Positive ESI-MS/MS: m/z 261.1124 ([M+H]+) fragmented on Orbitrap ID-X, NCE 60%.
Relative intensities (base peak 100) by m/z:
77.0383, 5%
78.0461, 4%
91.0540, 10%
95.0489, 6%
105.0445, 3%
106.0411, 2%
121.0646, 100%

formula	C15H16O4
class	Kavalactones
smiles	COc1ccc(CCc2cc(OC)cc(=O)o2)cc1
name	7,8-Dihydroyangonin
